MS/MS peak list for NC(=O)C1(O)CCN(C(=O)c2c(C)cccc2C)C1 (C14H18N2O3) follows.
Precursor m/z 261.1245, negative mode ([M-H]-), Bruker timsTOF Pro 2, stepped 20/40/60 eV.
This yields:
strong (>30%): 158.062 [C10H8NO-] 216.103 [C13H14NO2-]
medium (5-30%): 98.026 [C4H4NO2-]
weak (<5%): 188.106
